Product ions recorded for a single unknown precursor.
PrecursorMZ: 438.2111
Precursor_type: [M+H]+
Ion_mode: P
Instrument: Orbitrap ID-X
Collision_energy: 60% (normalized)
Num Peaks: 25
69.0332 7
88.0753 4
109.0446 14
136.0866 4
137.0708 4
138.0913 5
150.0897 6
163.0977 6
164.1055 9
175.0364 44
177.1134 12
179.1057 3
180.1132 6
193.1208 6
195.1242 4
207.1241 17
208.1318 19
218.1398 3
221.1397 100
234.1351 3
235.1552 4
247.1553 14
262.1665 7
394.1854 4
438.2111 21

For [M+H]+ the neutral molecule weighs 438.2111 - 1.0073 = 437.2038.
Of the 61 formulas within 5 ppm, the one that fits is C21H26F3N5O2 (-0.1 ppm, RDBE 10).
Peak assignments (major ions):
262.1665 C13H20N5O+, loss of C8H7F3O
247.1553 C13H19N4O+, loss of C8H8F3NO
221.1397 C11H17N4O+, loss of C10H10F3NO
207.1241 C10H15N4O+, loss of C11H12F3NO
177.1134 C9H13N4+, loss of C12H14F3NO2
175.0364 C8H6F3O+, loss of C13H21N5O
164.1055 C8H12N4+, loss of C13H15F3NO2
163.0977 C8H11N4+, loss of C13H16F3NO2
69.0332 C4H5O+, loss of C17H22F3N5O
Substructures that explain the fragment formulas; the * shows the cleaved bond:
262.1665 *N1CCN(c2cc(N3CCOCC3)nc(C)n2)CC1
247.1553 *CCN(CC*)c1cc(N2CCOCC2)nc(C)n1
177.1134 *c1cc(N2CCN(*)CC2)nc(C)n1
175.0364 *Cc1ccc(OC(F)(F)F)cc1
Name: 4-[2-methyl-6-(4-{[4-(trifluoromethoxy)phenyl]methyl}piperazin-1-yl)pyrimidin-4-yl]morpholine; Formula: C21H26F3N5O2; SMILES: Cc1nc(N2CCOCC2)cc(N2CCN(Cc3ccc(OC(F)(F)F)cc3)CC2)n1
